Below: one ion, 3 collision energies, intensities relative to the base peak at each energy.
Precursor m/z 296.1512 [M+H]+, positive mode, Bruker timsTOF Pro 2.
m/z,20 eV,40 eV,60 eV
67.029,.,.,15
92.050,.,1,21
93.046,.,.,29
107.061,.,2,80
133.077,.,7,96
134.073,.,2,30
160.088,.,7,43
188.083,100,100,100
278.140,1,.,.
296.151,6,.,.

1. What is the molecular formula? C16H17N5O
2. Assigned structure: Cc1cc(C)n2nc(C)c(C(=O)Nc3ccc(C)cn3)c2n1
3. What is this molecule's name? 2,5,7-trimethyl-N-(5-methylpyridin-2-yl)pyrazolo[1,5-a]pyrimidine-3-carboxamide
